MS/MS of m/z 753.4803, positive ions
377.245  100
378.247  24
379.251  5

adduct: [2M+H]+
formula: C21H32N2O4
precursor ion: C42H65N4O8+
instrument: Bruker timsTOF Pro 2
collision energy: 40 eV
ccs: 274.0
